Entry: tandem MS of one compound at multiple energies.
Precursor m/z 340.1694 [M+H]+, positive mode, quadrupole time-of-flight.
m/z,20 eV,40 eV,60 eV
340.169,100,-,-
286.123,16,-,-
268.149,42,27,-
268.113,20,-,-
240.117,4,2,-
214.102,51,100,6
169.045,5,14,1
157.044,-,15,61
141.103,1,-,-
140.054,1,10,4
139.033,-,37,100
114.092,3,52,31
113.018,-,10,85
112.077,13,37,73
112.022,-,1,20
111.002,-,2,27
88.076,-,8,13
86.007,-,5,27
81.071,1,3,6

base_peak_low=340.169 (C16H26N3O3S+); base_peak_high=139.033 (C6H7N2S+)
Major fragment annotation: 286.123 C12H20N3O3S+; 268.149 C13H22N3OS+; 268.113 C12H18N3O2S+; 214.102 C9H16N3OS+; 169.045 C7H9N2OS+; 157.044 C6H9N2OS+; 139.033 C6H7N2S+; 114.092 C6H12NO+
Neutral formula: C16H25N3O3S
Compound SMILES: CC(OCC1CC1)C(=O)N(CC1CN(C)CCO1)c1nccs1
